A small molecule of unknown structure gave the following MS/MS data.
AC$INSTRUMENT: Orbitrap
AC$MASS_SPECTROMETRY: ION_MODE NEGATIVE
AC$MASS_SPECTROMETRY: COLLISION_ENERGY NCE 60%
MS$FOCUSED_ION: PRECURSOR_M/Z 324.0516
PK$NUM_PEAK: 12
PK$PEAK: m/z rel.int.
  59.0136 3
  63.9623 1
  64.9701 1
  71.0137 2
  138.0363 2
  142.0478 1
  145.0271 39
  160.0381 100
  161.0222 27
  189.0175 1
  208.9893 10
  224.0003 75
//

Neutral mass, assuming [M-H]-: 324.0516 + 1.0073 = 325.0589 Da.
39 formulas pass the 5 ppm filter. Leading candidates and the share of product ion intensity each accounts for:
C10H11N7O4S -1.4 ppm, 99%
C12H14F3NO4S -2.1 ppm, 99%
C7H17F2N3O5S2 +3.4 ppm, 95%
C9H9FN9O2P -3.7 ppm, 95%
C11H12F4N3O2P -4.5 ppm, 99%
Equally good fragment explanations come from C12H14F3NO4S and C10H11N7O4S. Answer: C12H14F3NO4S, with -2.1 ppm error and RDBE 5.
How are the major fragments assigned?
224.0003 C7H5F3NO2S-, loss of C5H8O2
208.9893 C7H4F3O2S-, loss of C5H9NO2
145.0271 C7H4F3-, loss of C5H9NO4S
59.0136 C2H3O2-, loss of C10H10F3NO2S
These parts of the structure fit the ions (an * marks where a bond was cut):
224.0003 *NS(=O)(=O)c1ccc(C(F)(F)F)cc1
208.9893 *S(=O)(=O)c1ccc(C(F)(F)F)cc1
145.0271 *c1ccc(C(F)(F)F)cc1
Conclusion: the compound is O=S(=O)(NCC1(O)CCOC1)c1ccc(C(F)(F)F)cc1, formula C12H14F3NO4S.
